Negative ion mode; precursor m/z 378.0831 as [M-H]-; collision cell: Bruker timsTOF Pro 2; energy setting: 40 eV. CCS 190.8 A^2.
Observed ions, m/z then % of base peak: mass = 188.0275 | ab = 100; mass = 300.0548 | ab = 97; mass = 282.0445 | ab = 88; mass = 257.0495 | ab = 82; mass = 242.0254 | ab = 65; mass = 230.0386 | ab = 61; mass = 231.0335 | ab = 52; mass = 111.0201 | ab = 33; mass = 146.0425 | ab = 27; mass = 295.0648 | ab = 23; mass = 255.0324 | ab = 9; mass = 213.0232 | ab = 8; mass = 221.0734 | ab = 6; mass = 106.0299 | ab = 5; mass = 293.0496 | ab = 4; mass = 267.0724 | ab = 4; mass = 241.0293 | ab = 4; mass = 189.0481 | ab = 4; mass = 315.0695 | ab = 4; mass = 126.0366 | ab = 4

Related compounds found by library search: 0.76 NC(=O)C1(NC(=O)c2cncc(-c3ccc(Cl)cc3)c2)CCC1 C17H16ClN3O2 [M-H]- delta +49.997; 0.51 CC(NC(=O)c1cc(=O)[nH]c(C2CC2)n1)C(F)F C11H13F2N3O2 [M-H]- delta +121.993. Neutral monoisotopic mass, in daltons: 379.0899. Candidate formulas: C18H16ClF2N3O2 (+1.2 ppm), C8H14ClF4N9O2 (+2.3 ppm), C10H22NO12P (+6.4 ppm); 136 CHNOPSFCl formulas within 10 ppm. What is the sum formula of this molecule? C18H16ClF2N3O2. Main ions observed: 300.0548 C15H11ClN3O2-, 282.0445 C15H9ClN3O-, 188.0275 C11H7ClN-. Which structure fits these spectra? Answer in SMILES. NC(=O)C1(NC(=O)c2cncc(-c3ccc(Cl)cc3)c2)CC(C(F)F)C1.
